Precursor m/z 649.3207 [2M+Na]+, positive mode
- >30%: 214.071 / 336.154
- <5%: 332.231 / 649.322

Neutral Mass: 313.1651
Formula: C15H19N7O
Smiles: n12nc(C(=O)NC(C)c3cnn(C)c3C)nc1nc(C)cc2C
Instrument: Bruker timsTOF Pro 2
Collision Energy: stepped 20/40/60 eV
Ccs: 260.1
